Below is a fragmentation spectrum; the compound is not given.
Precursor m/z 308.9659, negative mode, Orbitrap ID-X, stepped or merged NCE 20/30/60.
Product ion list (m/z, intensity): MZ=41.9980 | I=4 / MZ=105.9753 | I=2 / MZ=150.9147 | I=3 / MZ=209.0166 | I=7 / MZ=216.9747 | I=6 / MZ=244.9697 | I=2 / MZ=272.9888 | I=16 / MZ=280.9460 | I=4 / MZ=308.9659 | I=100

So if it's [M-H]-, the molecule itself is 308.9659 + 1.0073 = 309.9732 Da.
Mass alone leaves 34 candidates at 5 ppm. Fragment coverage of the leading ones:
C12H8ClN2O2PS -0.3 ppm, 94%
C6H7ClF3N2O5P -0.5 ppm, 89%
C13H8Cl2N2OS -0.8 ppm, 94%
C7H7Cl2F3N2O4 -1.0 ppm, 89%
C8H5ClF2N4O3S -2.3 ppm, 79%
Candidate C13H8Cl2N2OS preferred (-0.8 ppm, RDBE 10); candidates such as C12H8ClN2O2PS achieve the same coverage only with more heteroatom kinds.
Taking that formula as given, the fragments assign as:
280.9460 C12H5Cl2NOS-, loss of CH2N
272.9888 C13H6ClN2OS-, loss of hydrogen chloride (ClH)
216.9747 C11H4ClNS-, loss of C2H3ClNO
209.0166 C12H5N2S-, loss of CH2Cl2O
41.9980 CNO-, loss of C12H7Cl2NS; cyanate
All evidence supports C13H8Cl2N2OS with the connectivity O=C1CN=C(c2ccccc2Cl)c2cc(Cl)sc2N1.
